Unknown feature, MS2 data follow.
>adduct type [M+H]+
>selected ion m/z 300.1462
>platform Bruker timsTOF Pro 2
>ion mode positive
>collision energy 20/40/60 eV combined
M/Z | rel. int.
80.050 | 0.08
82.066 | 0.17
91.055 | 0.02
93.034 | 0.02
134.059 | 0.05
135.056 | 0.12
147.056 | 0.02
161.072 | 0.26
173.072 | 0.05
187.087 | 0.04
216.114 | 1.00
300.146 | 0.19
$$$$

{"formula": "C15H17N5O2", "smiles": "Cc1noc(CN2CCN(c3nc4ccccc4o3)CC2)n1", "name": "2-{4-[(3-methyl-1,2,4-oxadiazol-5-yl)methyl]piperazin-1-yl}-1,3-benzoxazole"}
